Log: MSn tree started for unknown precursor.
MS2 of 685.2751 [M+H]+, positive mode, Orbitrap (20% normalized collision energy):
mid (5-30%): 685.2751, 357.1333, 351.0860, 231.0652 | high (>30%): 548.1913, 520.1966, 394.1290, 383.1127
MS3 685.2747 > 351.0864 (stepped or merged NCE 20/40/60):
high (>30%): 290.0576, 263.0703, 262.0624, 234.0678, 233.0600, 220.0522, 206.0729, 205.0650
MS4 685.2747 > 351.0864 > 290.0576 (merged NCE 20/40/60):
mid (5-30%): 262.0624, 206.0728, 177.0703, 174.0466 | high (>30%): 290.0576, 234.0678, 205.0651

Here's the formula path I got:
C38H41N2O10+ -(C18H26N2O4)-> C20H15O6+ -(C2H5O2)-> C18H10O4+
FORMULA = C38H40N2O10
NP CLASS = Shikimates and Phenylpropanoids; Lignans
SMILES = COc1cc(C2c3c(cc(OC)c(O)c3OC)C=C(C(=O)NCCc3ccc(O)cc3)C2C(=O)NCCc2ccc(O)cc2)cc(OC)c1O
NAME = C38H40N2O10
